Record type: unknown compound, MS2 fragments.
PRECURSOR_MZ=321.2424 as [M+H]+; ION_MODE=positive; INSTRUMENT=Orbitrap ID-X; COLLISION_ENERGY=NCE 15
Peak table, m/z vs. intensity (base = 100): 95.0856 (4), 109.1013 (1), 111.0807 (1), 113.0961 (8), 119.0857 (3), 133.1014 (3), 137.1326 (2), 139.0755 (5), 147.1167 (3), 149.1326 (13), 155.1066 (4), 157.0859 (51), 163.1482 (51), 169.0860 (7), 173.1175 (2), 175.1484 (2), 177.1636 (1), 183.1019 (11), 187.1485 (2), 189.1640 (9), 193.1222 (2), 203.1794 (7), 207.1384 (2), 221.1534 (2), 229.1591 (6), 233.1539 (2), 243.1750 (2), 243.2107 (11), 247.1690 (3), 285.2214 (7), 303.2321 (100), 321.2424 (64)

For [M+H]+ the neutral molecule weighs 321.2424 - 1.0073 = 320.2351.
Against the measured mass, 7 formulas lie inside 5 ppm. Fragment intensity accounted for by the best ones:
C20H32O3 -0.1 ppm, 95%
C13H32N6OS -2.2 ppm, 40%
C15H33ClN4O +2.6 ppm, 39%
C14H33N4O2P +3.2 ppm, 48%
A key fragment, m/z 157.0859, matches C8H13O3+ derived from C20H32O3 and has no counterpart in C14H33N4O2P.
Fragment-based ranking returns C20H32O3; error = -0.1 ppm, RDBE = 5.
MS2 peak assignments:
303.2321 C20H31O2+, loss of water (H2O)
243.2107 C18H27+, loss of C2H6O3
189.1640 C14H21+, loss of C6H12O3
183.1019 C10H15O3+, loss of C10H18
169.0860 C9H13O3+, loss of C11H20
163.1482 C12H19+, loss of C8H14O3
157.0859 C8H13O3+, loss of C12H20
149.1326 C11H17+, loss of C9H16O3
113.0961 C7H13O+, loss of C13H20O2
Here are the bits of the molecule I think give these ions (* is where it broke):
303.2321 *C(=O)CC1(C)CCC2(O1)C(C)=CCC1C(C)(C)CCCC12C
189.1640 *C1(*)C(C)=CCC2C(C)(C)CCCC21C
183.1019 *C=C(C)C1(*)CCC(C)(CC(=O)O)O1
NPClassifier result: Terpenoids > Diterpenoids
Most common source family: Asteraceae
The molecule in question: Grindelic acid (C20H32O3), SMILES CC1=CCC2C(C)(C)CCCC2(C)C12CCC(C)(CC(=O)O)O2.
